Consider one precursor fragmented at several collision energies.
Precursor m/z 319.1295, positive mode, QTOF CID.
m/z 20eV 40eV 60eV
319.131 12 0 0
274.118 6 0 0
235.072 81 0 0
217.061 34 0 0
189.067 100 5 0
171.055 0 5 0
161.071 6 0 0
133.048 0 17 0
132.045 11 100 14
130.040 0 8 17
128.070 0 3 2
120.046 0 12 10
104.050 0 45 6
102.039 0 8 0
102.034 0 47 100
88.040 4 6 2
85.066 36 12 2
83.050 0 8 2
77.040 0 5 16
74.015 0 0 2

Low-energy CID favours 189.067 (C10H9N2O2+), whereas high-energy CID favours 102.034 (C7H4N+).
Adduct: [M+H]+
Fragments: 235.072 C11H11N2O4+, 217.061 C11H9N2O3+, 189.067 C10H9N2O2+, 132.045 C8H6NO+, 120.046 C7H6NO+, 104.050 C7H6N+, 102.034 C7H4N+, 85.066 C5H9O+
Formula: C16H18N2O5
Smiles: N#Cc1ccc(OCC(=O)N(CC(=O)O)C2CCOCC2)cc1
